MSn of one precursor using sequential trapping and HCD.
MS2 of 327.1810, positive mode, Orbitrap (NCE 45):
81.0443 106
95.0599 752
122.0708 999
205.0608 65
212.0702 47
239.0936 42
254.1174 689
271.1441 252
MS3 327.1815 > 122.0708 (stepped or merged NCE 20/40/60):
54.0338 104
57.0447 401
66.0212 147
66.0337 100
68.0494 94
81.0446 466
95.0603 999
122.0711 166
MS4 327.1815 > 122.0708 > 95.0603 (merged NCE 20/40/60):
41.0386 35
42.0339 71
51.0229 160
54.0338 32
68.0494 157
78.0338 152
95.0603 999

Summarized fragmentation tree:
C18H23N4O2+ -(C12H15NO2)-> C6H8N3+ -(CHN)-> C5H7N2+
Q: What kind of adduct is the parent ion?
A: [M+H]+
Q: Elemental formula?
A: C18H22N4O2
Q: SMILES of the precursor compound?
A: CNc1nc(C)cc(C(=O)N2CCCCc3c(OC)cccc32)n1
